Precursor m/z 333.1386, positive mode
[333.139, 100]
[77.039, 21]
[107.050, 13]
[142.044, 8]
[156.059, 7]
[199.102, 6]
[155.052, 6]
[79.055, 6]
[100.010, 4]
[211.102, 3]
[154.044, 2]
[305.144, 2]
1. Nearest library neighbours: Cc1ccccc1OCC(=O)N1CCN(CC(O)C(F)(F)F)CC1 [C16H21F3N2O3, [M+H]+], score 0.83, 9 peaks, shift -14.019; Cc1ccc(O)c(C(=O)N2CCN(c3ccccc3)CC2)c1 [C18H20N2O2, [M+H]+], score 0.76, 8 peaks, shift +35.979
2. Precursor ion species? [M+H]+
3. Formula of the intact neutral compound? C16H20N4O2S
4. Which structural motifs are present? amide; benzene ring; piperazine
5. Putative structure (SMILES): c1ccccc1OCC(=O)N1CCN(c2nc(CC)ns2)CC1
6. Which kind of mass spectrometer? Bruker timsTOF Pro 2
7. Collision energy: stepped 20/40/60 eV
8. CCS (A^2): 172.4
